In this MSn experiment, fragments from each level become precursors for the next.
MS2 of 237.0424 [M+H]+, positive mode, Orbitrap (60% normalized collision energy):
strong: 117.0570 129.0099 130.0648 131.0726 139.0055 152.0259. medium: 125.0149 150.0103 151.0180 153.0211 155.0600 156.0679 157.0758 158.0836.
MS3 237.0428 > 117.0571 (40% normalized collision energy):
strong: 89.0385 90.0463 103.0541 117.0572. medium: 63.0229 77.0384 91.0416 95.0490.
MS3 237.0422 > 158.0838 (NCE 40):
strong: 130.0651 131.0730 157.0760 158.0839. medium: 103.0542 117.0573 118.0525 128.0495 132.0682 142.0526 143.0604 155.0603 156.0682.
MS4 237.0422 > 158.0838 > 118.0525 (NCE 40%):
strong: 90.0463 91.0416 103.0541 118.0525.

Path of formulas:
C11H10ClN2O2+ -(CClO2)-> C10H10N2+ -(C3H4)-> C7H6N2+
Empirical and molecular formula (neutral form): C11H9ClN2O2. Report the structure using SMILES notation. Cc1c(C(=O)O)cnn1-c1ccc(Cl)cc1. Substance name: 1-(4-chlorophenyl)-5-methyl-1H-pyrazole-4-carboxylic acid.
